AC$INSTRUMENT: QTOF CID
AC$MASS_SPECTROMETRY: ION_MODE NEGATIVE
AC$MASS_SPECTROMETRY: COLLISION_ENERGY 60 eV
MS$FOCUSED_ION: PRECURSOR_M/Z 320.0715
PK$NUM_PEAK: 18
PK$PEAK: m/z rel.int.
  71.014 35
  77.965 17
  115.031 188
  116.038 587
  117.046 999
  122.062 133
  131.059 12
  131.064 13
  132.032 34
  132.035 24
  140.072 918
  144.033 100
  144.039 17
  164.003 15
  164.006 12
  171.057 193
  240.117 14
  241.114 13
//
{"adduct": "[M-H]-", "formula": "C14H15N3O4S", "fragments": "140.072 C7H10NO2-, 122.062 C7H8NO-, 117.046 C7H5N2-, 116.038 C7H4N2-, 115.031 C7H3N2-", "rdbe": "9", "smiles": "O=C(O)C1CC2CCC1N2S(=O)(=O)c1c[nH]c2ncccc12"}
